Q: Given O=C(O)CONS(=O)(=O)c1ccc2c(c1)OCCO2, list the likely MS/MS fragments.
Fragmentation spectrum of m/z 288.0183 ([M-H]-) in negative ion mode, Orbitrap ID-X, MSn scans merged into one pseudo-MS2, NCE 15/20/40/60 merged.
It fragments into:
41.0032 (6), 41.9984 (11), 50.0035 (3), 61.9705 (4), 63.9624 (3), 65.9985 (5), 68.0142 (4), 78.9733 (8), 79.9811 (5), 94.0298 (36), 95.0139 (5), 120.0456 (2), 122.0248 (88), 185.9867 (3), 214.0178 (100)
